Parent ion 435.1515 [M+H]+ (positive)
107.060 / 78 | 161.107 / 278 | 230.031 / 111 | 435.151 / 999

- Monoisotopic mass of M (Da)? 434.1446
- Possible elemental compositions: C20H26N4O3S2 (-0.9 ppm), C16H23FN4O9 (-1.6 ppm), C13H23FN10O2S2 (+2.6 ppm), C23H25F2O4P (-3.8 ppm); 114 CHNOPSFCl formulas within 5 ppm
- Determine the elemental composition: C20H26N4O3S2
- Annotated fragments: 230.031 C9H12NO2S2+; 161.107 C10H13N2+; 107.060 C6H7N2+
- Which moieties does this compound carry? amide, sulfonamide, pyridine, piperidine, thiophene
- Top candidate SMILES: O=C(NC1CCN(c2ccccn2)CC1)C1CCCCN1S(=O)(=O)c1cccs1
- Instrument: Orbitrap ID-X
- Which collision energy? NCE 20
